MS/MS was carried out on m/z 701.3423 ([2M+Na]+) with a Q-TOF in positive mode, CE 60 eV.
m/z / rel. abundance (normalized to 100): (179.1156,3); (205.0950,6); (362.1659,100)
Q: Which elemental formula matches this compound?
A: C17H23F2N3O2
Q: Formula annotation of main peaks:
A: 205.0950 C9H14N2NaO2+; 179.1156 C8H16N2NaO+
Q: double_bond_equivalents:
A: 7
Q: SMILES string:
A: O=C(CCNC(=O)NCCc1cc(F)cc(F)c1)NC1CCCC1
Q: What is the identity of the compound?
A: N-cyclopentyl-3-({[2-(3,5-difluorophenyl)ethyl]carbamoyl}amino)propanamide
